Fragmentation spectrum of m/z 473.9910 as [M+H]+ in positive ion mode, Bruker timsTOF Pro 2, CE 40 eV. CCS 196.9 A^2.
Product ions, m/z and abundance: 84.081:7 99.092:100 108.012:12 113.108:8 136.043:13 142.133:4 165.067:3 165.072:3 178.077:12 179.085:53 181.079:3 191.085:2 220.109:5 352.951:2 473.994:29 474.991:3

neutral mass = 472.9845
precursor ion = C14H22BrClN3O4S2+
fragments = 179.085 C6H15N2O2S+, 136.043 C4H10NO2S+, 99.092 C5H11N2+
formula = C14H21BrClN3O4S2
rdbe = 5
groups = tertiary amine, sulfonamide, benzene ring, piperazine, aryl chloride, aryl bromide
smiles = CS(=O)(=O)NCCCN1CCN(S(=O)(=O)c2ccc(Br)cc2Cl)CC1
